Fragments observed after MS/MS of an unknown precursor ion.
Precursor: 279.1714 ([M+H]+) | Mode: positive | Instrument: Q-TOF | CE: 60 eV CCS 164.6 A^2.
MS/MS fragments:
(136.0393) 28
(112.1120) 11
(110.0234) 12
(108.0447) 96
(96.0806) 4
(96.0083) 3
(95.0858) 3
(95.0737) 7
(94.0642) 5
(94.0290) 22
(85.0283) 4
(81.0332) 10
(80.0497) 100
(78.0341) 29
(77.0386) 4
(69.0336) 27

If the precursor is [M+H]+, then M = 279.1714 - 1.0073 = 278.1641 Da.
Only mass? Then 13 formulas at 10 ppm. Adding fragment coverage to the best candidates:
C8H22N8OS +1.4 ppm, 53%
C15H22N2O3 +3.9 ppm, 100%
C13H19FN6 -5.0 ppm, 47%
C9H23N6O2P +7.6 ppm, 47%
C8H19FN8O2 +9.4 ppm, 47%
Best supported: C15H22N2O3, mass error +3.9 ppm, RDBE 6.
How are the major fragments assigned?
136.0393 C7H6NO2+, loss of C8H17NO
108.0447 C6H6NO+, loss of C9H17NO2
80.0497 C5H6N+, loss of C10H17NO3
78.0341 C5H4N+, loss of C10H19NO3
69.0336 C4H5O+, loss of C11H18N2O2
Verdict: COCC1(C)CCN(C(=O)c2ncoc2C2CC2)CC1 (formula C15H22N2O3).
